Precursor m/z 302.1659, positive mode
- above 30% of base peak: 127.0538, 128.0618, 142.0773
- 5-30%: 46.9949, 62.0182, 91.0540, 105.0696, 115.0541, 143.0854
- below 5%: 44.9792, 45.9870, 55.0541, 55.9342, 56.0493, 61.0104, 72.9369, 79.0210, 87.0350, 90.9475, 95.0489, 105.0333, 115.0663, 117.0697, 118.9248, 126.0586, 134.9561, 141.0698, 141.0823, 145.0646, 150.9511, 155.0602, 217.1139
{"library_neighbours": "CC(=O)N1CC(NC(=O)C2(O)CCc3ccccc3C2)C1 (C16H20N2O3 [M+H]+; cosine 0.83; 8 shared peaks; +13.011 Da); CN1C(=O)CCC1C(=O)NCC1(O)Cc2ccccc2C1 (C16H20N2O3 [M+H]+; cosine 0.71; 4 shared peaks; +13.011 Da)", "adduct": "[M+H]+", "neutral_mass": "301.1590", "candidate_formulas": "C7H18F3N9O (-0.1 ppm), C9H24FN5O3S (+0.8 ppm), C17H20FN3O (-1.4 ppm), C19H24ClN (-3.7 ppm), C10H17F2N9 (+3.7 ppm); 9 CHNOPSFCl formulas within 5 ppm", "formula": "C17H20FN3O", "smiles": "CCc1ncnc(NCC2(c3ccccc3)CC(O)C2)c1F", "instrument": "Orbitrap ID-X", "collision_energy": "NCE 60%"}
